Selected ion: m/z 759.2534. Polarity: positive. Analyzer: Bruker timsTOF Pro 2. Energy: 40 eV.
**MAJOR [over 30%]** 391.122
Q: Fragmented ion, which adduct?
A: [2M+Na]+
Q: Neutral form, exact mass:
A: 368.1318
Q: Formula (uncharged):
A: C16H21FN4O3S
